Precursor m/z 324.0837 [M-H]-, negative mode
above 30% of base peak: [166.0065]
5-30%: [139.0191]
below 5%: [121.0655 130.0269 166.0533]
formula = C16H20ClNO2S
precursor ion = C16H19ClNO2S-
smiles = CS(=O)Cc1cc(NC(=O)CC2=CCCCC2)ccc1Cl
instrument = Bruker timsTOF Pro 2
collision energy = 60 eV
ccs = 181.9
